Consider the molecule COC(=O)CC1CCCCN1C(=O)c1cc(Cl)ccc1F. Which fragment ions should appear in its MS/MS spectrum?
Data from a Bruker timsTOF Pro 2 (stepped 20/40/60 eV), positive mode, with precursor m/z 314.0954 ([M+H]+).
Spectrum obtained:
**abundant, >30%** 156.987, 240.059
**less abundant, 5-30%** 128.991, 282.070
**low abundance, <5%** 108.985, 314.096
CCS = 166.2
